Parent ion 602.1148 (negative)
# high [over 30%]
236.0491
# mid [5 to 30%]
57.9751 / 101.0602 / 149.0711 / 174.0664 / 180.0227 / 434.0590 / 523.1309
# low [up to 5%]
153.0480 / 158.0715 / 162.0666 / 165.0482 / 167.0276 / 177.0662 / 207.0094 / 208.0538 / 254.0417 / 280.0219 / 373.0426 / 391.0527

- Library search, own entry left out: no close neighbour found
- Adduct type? [M+Cl]-
- MolecularFormula: C23H29N5O8S2
- Can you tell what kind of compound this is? Organoheterocyclic compounds > Lactams > Beta lactams
- What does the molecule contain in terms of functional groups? ester, amide, lactam, carbamate, thioether, thiazole
- What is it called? Cefcapene pivoxil
- Suggested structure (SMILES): CCC=C(C(=O)NC1C(=O)N2C(C(=O)OCOC(=O)C(C)(C)C)=C(COC(N)=O)CSC12)c1csc(N)n1
- Instrument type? Orbitrap ID-X
- CE: merged NCE 15/20/60
